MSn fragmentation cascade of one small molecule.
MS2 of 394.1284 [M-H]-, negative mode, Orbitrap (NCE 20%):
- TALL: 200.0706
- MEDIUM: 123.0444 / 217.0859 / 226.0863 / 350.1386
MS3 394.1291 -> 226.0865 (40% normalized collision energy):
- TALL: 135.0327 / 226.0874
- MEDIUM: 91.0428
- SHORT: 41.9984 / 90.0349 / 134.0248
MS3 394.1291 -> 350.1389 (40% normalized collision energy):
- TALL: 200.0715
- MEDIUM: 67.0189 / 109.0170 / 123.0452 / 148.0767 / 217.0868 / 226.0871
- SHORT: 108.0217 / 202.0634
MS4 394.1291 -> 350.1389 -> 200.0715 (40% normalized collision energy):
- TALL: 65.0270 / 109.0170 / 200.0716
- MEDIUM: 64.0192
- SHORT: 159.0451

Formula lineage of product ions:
C22H20NO6- -(C8H8O4)-> C14H12NO2-
C22H20NO6- -(CO2)-> C21H20NO4- -(C9H10O2)-> C12H10NO2-
FORMULA: C22H21NO6
CLASS: Organic acids and derivatives > Carboxylic acids and derivatives
NAME: 2-[3-(7-METHOXY-4-METHYL-2-OXO-2H-CHROMEN-3-YL)PROPANAMIDO]-2-PHENYLACETIC ACID
SMILES: COc1ccc2c(C)c(CCC(=O)NC(C(=O)O)c3ccccc3)c(=O)oc2c1
